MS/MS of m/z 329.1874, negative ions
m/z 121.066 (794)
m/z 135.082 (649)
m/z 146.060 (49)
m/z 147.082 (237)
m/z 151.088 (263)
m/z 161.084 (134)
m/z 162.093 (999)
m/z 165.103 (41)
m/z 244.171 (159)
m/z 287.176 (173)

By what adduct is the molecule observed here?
[M-H]-
Computed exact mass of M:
330.1943
Formulas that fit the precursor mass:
C11H28ClFN6O2 (+0.1 ppm), C19H26N2O3 (+1.0 ppm), C19H26F4 (-7.2 ppm), C15H22N8O (+9.1 ppm), C14H24F2N6O (-10.0 ppm); 26 CHNOPSFCl formulas within 10 ppm
From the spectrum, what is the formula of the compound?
C19H26N2O3
Mass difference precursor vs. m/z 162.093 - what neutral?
C9H13NO2
Assigned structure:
CC(=O)NC1(C(=O)NC2COc3c2ccc(C)c3C)CCCCC1
MS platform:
Bruker timsTOF Pro 2
CE:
40 eV
Collision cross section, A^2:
187.6
